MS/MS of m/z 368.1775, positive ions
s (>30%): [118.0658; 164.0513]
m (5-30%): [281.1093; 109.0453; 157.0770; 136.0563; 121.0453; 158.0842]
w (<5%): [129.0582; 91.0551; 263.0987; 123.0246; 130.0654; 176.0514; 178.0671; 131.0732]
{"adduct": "[M+H]+", "candidate_formulas": "C15H28Cl2FN5 (-1.0 ppm), C21H22FN3O2 (+1.7 ppm), C10H22FN9O5 (-7.0 ppm), C18H26FN3O2S (-7.5 ppm); 59 CHNOPSFCl formulas within 10 ppm", "formula": "C21H22FN3O2", "fragments": "281.1093 C17H14FN2O+, 164.0513 C9H7FNO+, 158.0842 C10H10N2+, 136.0563 C8H7FN+, 109.0453 C7H6F+", "smiles": "Fc1ccc(-c2cnc(CNc3ccccc3CN3CCOCC3)o2)cc1", "instrument": "Bruker timsTOF Pro 2", "collision_energy": "40 eV", "ccs": "188.3"}
